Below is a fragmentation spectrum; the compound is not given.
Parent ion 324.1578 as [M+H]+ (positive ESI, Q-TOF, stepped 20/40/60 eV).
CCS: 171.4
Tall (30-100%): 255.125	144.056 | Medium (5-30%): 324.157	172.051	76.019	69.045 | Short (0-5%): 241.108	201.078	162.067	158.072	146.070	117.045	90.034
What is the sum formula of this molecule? C16H17N7O
Name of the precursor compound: 4-(1H-pyrazol-1-yl)-2-[(2S)-2-[(1H-1,2,3-triazol-1-yl)methyl]pyrrolidine-1-carbonyl]pyridine
Annotation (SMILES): O=C(c1cc(-n2cccn2)ccn1)N1CCCC1Cn1ccnn1
